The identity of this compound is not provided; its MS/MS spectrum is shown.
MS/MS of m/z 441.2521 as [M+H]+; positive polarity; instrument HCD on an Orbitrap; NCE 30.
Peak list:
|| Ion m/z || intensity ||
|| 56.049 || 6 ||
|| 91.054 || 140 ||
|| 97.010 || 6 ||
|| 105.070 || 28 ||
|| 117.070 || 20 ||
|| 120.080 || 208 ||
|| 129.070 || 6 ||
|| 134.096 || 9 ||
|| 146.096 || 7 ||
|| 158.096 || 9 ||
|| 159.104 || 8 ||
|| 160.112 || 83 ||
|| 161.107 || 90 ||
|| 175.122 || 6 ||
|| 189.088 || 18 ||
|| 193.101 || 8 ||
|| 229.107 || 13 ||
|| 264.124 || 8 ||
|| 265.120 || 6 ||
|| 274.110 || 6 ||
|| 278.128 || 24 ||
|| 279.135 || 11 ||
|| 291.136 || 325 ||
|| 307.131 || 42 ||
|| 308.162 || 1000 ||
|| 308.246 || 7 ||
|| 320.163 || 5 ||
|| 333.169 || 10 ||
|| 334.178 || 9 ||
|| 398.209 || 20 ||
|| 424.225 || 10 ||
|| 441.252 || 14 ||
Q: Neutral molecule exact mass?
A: 440.2437
Q: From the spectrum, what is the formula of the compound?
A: C25H28N8
Q: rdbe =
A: 16
Q: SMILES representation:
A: NCc1cccc(CNc2ncnc3c(N4CCN(Cc5ccccc5)CC4)ncnc23)c1
